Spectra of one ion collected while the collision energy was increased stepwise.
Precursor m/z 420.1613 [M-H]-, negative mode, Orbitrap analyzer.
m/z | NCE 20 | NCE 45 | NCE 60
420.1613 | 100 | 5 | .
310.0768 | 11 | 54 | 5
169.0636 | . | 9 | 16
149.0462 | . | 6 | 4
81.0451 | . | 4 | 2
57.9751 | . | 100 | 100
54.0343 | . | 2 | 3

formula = C21H23N7OS
smiles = Cc1cccc(-c2nc3sc(N4CCCCC4)nn3c2NC(=O)c2ccnn2C)c1
